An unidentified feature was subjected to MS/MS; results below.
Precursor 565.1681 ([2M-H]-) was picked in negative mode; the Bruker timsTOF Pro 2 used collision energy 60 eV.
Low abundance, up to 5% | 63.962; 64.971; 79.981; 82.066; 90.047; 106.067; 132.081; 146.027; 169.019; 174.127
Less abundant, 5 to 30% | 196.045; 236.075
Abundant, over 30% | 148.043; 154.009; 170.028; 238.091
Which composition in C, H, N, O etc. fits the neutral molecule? C13H17NO4S
Annotated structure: C=CCC(C)NS(=O)(=O)c1cccc(CC(=O)O)c1
